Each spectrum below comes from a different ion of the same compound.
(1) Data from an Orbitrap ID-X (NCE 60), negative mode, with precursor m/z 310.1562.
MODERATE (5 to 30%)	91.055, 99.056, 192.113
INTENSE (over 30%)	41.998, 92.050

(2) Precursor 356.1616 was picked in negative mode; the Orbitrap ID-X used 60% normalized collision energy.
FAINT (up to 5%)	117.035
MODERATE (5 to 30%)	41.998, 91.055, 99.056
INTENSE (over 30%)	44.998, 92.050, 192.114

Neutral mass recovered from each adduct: 311.1635 from 310.1562 as [M-H]-; 311.1634 from 356.1616 as [M+HCOO]-.
{"formula": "C18H21N3O2", "fragments": "from the [M+HCOO]- precursor, 192.114 C10H14N3O-; 99.056 C4H7N2O-; 92.050 C6H6N-; 91.055 C7H7-; 41.998 CNO-", "smiles": "Cc1ccc(C(=O)NCCCNC(=O)Cc2ccccc2)cn1"}
